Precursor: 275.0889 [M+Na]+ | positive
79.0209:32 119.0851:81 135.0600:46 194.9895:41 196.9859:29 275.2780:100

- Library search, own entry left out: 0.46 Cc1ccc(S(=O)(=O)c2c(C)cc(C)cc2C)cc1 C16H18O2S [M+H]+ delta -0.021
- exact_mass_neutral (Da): 252.0998
- Formulas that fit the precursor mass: C13H16O5 (-0.4 ppm), C7H9FN10 (+0.4 ppm), C9H12F4N4 (-0.5 ppm); 8 CHNOPSFCl formulas within 5 ppm
- State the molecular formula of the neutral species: C13H16O5
- Determine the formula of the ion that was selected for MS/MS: C13H16NaO5+
- Write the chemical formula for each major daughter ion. 119.0851 C9H11+
- Name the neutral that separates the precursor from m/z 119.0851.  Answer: C4H5NaO5
- Any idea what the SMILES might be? c1(C)c(C)cc(C(=O)OC)c(C(=O)OC)c1OC
- Compound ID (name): Methyl 2-methoxy-3,4-dimethyl-6-propionylbenzoate
- Instrument: Orbitrap ID-X
- Energy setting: NCE 30
